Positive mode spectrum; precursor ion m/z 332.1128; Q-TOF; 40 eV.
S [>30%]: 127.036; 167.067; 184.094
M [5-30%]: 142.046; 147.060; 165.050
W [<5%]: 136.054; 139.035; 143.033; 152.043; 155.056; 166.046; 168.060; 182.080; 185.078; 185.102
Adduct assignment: [M+H]+. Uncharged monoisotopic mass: 331.1054. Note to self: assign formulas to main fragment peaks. 184.094 C10H12F2N+; 167.067 C10H9F2+; 166.046 C9H6F2N+; 165.050 C10H7F2+; 147.060 C10H8F+; 142.046 C7H6F2N+; 127.036 C7H5F2+. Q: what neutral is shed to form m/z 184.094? C5H8O3S. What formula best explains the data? C15H19F2NO3S. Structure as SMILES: CCCS(=O)(=O)CC(=O)NC(c1cc(F)ccc1F)C1CC1. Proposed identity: N-[cyclopropyl(2,5-difluorophenyl)methyl]-2-(propane-1-sulfonyl)acetamide.
